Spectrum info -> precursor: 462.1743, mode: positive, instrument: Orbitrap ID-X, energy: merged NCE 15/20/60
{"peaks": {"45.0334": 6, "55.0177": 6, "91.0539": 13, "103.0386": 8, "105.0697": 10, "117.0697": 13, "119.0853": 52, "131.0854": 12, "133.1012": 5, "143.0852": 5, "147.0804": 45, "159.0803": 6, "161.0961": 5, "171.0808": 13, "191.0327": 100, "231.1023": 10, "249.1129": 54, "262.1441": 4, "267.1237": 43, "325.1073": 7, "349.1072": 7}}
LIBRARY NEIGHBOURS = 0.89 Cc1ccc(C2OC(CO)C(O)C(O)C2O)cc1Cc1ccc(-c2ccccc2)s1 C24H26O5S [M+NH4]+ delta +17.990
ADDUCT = [M+NH4]+
CANDIDATE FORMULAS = C24H25FO5S (-0.4 ppm), C22H19F3N4O3 (-1.0 ppm), C14H26F2N6O4S2 (-4.6 ppm); 133 CHNOPSFCl formulas within 5 ppm
FORMULA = C24H25FO5S
FRAGMENTS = 267.1237 C14H19O5+, 191.0327 C11H8FS+, 147.0804 C10H11O+, 119.0853 C9H11+, 117.0697 C9H9+
CLASS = Organooxygen compounds / Carbohydrates and carbohydrate conjugates
NAME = Canagliflozin
SMILES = OCC1OC(c2ccc(C)c(Cc3ccc(-c4ccc(F)cc4)s3)c2)C(O)C(O)C1O
